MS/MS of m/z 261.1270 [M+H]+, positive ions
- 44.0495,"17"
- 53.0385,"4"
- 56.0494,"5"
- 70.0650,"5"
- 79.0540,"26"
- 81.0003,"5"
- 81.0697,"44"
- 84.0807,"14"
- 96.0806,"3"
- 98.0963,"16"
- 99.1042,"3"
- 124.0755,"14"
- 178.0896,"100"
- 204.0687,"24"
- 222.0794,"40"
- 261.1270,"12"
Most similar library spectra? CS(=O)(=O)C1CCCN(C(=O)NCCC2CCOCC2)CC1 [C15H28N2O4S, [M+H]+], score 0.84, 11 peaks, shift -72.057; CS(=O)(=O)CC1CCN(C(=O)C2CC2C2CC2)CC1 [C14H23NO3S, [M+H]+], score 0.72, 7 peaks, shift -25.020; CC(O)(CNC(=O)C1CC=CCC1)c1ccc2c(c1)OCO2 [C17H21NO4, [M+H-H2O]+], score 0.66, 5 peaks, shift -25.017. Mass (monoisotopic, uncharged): 260.1195. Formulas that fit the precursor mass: C9H14F2N6O (0.0 ppm), C11H20N2O3S (+1.0 ppm), C19H16O (-1.5 ppm); 8 CHNOPSFCl formulas within 5 ppm. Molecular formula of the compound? C11H20N2O3S. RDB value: 3. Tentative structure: CS(=O)(=O)CC1CCCN(C(=O)NC2CC2)C1. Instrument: Orbitrap ID-X, MSn scans merged into one pseudo-MS2. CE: stepped or merged NCE 15/20/40/60.
